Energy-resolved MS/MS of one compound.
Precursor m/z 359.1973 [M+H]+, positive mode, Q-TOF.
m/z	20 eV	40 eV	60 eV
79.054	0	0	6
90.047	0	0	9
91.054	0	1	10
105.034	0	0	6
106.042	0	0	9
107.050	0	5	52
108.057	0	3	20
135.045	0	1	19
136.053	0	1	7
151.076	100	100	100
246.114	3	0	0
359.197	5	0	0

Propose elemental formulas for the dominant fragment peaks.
151.076 C9H11O2+; 135.045 C8H7O2+; 108.057 C7H8O+; 107.050 C7H7O+; 91.054 C7H7+
MolecularFormula:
C20H26N2O4
Which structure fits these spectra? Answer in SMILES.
COc1ccc(CN2CC(OC)CC2COc2cccnc2)cc1OC
